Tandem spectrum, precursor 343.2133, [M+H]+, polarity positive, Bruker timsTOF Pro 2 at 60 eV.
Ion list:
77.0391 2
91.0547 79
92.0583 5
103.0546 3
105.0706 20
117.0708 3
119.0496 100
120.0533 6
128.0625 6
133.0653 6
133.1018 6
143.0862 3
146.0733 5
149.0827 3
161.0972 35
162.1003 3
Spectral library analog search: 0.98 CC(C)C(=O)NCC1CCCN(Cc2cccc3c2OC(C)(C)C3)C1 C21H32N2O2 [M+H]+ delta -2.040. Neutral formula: C19H26N4O2. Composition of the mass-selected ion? C19H27N4O2+. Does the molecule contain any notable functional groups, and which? methoxy, tertiary amine, benzene ring, pyrrolidine. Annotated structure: COC1CC(c2nc(C)n[nH]2)N(Cc2cccc3c2OC(C)(C)C3)C1.
